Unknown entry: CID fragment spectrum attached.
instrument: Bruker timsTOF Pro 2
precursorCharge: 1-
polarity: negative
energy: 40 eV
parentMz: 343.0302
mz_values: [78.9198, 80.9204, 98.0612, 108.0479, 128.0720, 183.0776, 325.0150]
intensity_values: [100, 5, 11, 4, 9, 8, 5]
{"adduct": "[M-H]-", "formula": "C13H17BrN2O4", "smiles": "C(=O)(NCC1(C(N)=O)CCOCC1)c1oc(Br)cc1C"}
